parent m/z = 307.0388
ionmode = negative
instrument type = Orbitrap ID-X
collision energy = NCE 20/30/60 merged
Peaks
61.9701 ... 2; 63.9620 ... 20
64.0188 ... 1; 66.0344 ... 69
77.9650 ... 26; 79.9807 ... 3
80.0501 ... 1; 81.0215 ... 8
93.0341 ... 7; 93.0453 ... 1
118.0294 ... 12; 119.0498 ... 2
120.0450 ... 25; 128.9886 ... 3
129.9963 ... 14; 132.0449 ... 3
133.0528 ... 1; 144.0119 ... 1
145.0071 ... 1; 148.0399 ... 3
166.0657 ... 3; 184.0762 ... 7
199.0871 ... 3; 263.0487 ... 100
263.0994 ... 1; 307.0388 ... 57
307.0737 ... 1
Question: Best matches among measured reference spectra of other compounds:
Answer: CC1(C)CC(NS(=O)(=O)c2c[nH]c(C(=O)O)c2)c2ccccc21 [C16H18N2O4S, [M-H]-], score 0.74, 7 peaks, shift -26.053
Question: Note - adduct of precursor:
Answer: [M-H]-
Question: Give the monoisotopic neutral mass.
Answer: 308.0467
Question: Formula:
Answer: C13H12N2O5S
Question: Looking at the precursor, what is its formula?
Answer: C13H11N2O5S-
Question: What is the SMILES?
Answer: O=C(O)c1cc(S(=O)(=O)NC2COc3ccccc32)c[nH]1
